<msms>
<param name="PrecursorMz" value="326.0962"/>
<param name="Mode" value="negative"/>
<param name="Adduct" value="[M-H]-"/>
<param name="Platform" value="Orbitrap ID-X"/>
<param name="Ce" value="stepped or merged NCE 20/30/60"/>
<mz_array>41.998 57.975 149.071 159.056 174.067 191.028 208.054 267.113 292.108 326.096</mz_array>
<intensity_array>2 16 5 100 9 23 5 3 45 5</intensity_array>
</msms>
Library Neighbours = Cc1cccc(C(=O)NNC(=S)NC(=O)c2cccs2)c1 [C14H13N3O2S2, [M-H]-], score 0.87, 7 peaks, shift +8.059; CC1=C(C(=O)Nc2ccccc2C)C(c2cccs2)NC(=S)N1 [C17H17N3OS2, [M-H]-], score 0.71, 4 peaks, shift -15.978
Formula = C17H17N3O2S
Precursor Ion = C17H16N3O2S-
Smiles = Cc1cccc(C(=O)NC(=S)NNC(=O)Cc2ccccc2)c1
